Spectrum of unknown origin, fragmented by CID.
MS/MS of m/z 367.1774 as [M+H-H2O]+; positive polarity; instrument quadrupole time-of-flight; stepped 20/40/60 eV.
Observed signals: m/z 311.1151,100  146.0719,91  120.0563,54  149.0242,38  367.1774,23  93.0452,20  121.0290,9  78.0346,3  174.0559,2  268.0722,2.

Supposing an [M+H-H2O]+ ion, M works out to 367.1774 + 17.0033 = 384.1807 Da.
Mass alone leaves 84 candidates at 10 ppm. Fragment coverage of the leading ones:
C17H25FN4O5 -0.5 ppm, 100%
C13H24N10O2S +0.6 ppm, 100%
C20H24N4O4 +2.4 ppm, 100%
Coverage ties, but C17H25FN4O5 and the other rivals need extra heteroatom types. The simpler C20H24N4O4 is right (+2.4 ppm; RDBE 11).
Consistent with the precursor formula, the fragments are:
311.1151 C16H15N4O3+, loss of C4H8
146.0719 C8H8N3+, loss of C12H15NO3
120.0563 C6H6N3+, loss of C14H17NO3
93.0452 C5H5N2+, loss of C15H18N2O3
It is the C20H24N4O4 compound drawn as Cc1nn(C)c(=O)c(C(=O)Nc2ccc(C(=O)NC3CCOCC3)cc2)c1C.
